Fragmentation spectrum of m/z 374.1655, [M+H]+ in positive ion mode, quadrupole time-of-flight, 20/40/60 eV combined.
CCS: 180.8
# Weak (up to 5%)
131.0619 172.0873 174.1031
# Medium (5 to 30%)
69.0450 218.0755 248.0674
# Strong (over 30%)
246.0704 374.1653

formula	C18H23N5O2S
smiles	CC(=O)N1CCN(C(=O)CSc2nnc(C)n2-c2ccccc2C)CC1
